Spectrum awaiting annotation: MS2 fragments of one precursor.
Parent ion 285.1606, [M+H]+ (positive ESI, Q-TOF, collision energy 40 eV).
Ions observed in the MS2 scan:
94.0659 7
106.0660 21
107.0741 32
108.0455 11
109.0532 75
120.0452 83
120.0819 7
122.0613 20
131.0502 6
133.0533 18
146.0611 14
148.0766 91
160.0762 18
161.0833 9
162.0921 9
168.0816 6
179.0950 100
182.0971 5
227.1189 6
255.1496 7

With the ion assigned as [M+H]+, the free molecule has mass 285.1606 - 1.0073 = 284.1533.
10 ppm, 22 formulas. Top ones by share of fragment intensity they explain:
C17H20N2O2 +3.0 ppm, 100%
C12H21ClN6 +6.0 ppm, 95%
C10H17FN8O +8.4 ppm, 100%
Tie-break: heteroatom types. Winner C17H20N2O2 (+3.0 ppm, RDBE 9); runner-up C10H17FN8O needs more element kinds.
Consistent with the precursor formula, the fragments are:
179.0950 C10H13NO2+, loss of C7H8N
148.0766 C9H10NO+, loss of C8H11NO
122.0613 C7H8NO+, loss of C10H13NO
120.0452 C7H6NO+, loss of C10H15NO
109.0532 C6H7NO+, loss of C11H14NO
107.0741 C7H9N+, loss of C10H12NO2
106.0660 C7H8N+, loss of C10H13NO2
Substructure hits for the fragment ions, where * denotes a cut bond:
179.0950 *N1CC(C)(CO)Oc2ccccc21
148.0766 *N1CC(*)(C)Oc2ccccc21
107.0741 *Cc1ncccc1C
106.0660 *Cc1ncccc1C
The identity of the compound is Cc1cccnc1CN1CC(C)(CO)Oc2ccccc21, formula C17H20N2O2.
